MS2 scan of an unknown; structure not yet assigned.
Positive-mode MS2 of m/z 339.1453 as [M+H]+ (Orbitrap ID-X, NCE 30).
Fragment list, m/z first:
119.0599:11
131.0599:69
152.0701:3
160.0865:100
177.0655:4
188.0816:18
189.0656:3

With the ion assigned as [M+H]+, the free molecule has mass 339.1453 - 1.0073 = 338.1380.
Of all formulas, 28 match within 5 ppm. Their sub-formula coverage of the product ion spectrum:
C18H18N4O3 +0.4 ppm, 100%
C15H19FN4O4 -3.0 ppm, 100%
C12H19N8O2P +3.4 ppm, 100%
C11H15FN10O2 +5.0 ppm, 100%
Fragment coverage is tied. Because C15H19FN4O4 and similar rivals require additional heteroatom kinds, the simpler C18H18N4O3 is chosen (+0.4 ppm; RDBE 12).
Product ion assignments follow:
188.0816 C10H10N3O+, loss of C8H9NO2
177.0655 C9H9N2O2+, loss of C9H10N2O
160.0865 C9H10N3+, loss of C9H9NO3
152.0701 C8H10NO2+, loss of C10H9N3O
131.0599 C8H7N2+, loss of C10H12N2O3
119.0599 C7H7N2+, loss of C11H12N2O3
Substructure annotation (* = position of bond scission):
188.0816 *C(=O)CNCn1cnc2ccccc21
177.0655 *NCC(=O)Nc1ccccc1C(*)=O
160.0865 *CNCn1cnc2ccccc21
152.0701 *Nc1ccccc1C(=O)OC
The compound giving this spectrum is methyl 2-({[(1H-benzimidazol-1-ylmethyl)amino]acetyl}amino)benzoate, C18H18N4O3, SMILES COC(=O)c1ccccc1NC(=O)CNCn1cnc2ccccc21.
